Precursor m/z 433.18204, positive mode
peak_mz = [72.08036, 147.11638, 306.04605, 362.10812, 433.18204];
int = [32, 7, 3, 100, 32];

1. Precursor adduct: [M+H]+
2. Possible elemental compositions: C22H29ClN4OS (-0.7 ppm), C18H28N2O10 (+0.9 ppm), C19H36Cl2FO3P (-3.6 ppm), C12H30ClN8O5P (-4.1 ppm); 90 CHNOPSFCl formulas within 5 ppm
3. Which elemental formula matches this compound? C22H29ClN4OS
4. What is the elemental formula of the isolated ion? C22H30ClN4OS+
5. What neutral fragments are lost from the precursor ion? C4H9N (pyrrolidine) to 362.10812
6. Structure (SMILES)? CSc1ncc(Cl)c(C(=O)NCC(c2ccc(C(C)(C)C)cc2)N2CCCC2)n1
7. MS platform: Orbitrap ID-X
8. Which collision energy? NCE 20
